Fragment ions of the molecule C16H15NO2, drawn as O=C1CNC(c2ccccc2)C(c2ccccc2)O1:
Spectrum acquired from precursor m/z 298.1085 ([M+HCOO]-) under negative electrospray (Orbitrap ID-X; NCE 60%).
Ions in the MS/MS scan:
41.998	24
91.055	75
131.037	92
146.060	100
